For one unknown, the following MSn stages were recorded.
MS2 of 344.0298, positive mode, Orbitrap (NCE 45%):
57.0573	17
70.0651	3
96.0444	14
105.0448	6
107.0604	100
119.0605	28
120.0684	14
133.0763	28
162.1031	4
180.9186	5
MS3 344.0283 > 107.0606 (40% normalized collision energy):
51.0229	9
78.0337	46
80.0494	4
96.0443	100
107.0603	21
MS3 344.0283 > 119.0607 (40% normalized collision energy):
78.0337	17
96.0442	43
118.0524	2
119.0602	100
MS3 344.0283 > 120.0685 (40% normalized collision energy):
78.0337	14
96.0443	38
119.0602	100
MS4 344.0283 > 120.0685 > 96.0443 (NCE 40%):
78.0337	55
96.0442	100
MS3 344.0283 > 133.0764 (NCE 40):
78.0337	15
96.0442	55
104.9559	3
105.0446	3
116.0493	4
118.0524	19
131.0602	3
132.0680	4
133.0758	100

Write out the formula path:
C13H15ClN3O2S2+ -(C7H8ClNO2S2)-> C6H7N2+
C13H15ClN3O2S2+ -(C6H8ClNO2S2)-> C7H7N2+
C13H15ClN3O2S2+ -(C6H7ClNO2S2)-> C7H8N2+
C13H15ClN3O2S2+ -(C5H6ClNO2S2)-> C8H9N2+
Which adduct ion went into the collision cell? [M+H]+. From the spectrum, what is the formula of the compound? C13H14ClN3O2S2. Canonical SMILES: CN(C1CN(c2ccccn2)C1)S(=O)(=O)c1ccc(Cl)s1. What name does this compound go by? 5-chloro-N-methyl-N-[1-(pyridin-2-yl)azetidin-3-yl]thiophene-2-sulfonamide.
